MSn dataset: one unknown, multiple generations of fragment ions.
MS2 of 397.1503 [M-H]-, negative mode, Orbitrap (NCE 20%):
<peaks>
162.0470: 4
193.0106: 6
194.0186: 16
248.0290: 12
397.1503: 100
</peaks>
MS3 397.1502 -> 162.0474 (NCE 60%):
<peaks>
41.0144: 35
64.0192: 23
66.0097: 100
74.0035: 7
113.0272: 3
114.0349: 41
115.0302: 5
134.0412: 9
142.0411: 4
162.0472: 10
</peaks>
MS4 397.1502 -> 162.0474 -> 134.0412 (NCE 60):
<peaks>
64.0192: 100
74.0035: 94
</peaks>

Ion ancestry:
C21H22FN4OS- -(C13H17NOS)-> C8H5FN3- -(N2)-> C8H5FN-
Which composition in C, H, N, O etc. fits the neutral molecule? C21H23FN4OS. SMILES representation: CC(CCc1ccccc1)NC(=O)C(C)Sc1n[nH]c(-c2ccccc2F)n1.
